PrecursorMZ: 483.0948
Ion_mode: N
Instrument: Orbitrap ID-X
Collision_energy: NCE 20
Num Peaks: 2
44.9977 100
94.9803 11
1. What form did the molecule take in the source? [M+HCOO]-
2. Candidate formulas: C19H17F3N4O3S (-1.7 ppm), C23H19ClN2O5 (-3.8 ppm), C15H19F5O9 (+3.8 ppm), C13H16F2N6O9 (+4.4 ppm), C17H25ClFN2O4PS (+4.7 ppm); 160 CHNOPSFCl formulas within 5 ppm
3. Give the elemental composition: C19H17F3N4O3S
4. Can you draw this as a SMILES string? O=S(=O)(c1ccc(OC(F)(F)F)cc1)N1CCC(n2cc(-c3ccccc3)nn2)C1
